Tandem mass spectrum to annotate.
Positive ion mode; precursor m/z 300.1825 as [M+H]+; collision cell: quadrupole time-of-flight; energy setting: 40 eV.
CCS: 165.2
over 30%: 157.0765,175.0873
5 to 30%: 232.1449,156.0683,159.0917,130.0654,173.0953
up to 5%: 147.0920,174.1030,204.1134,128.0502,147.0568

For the [M+H]+ case the neutral comes to 300.1825 - 1.0073 = 299.1752 Da.
Exam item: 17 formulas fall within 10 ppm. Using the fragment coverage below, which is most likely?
C8H23ClFN9 +1.1 ppm, 30%
C13H22FN5O2 -1.8 ppm, 6%
C16H21N5O +2.0 ppm, 99%
C14H26N3O2P -3.5 ppm, 6%
C9H26N5O4P +10.0 ppm, 39%
C16H21N5O is favoured by the fragmentation data (+2.0 ppm; RDBE 9).
With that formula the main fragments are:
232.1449 C13H18N3O+, loss of C3H4N2
175.0873 C10H11N2O+, loss of C6H11N3
159.0917 C10H11N2+, loss of C6H11N3O
157.0765 C10H9N2+, loss of C6H13N3O
156.0683 C10H8N2+, loss of C6H14N3O
Likely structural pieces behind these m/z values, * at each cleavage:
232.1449 *CCCNC(=O)c1cccnc1N1CCCC1
175.0873 *C(=O)c1cccnc1N1CCCC1
Formula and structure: C16H21N5O; c1cn(CCCNC(=O)c2cccnc2N2CCCC2)cn1
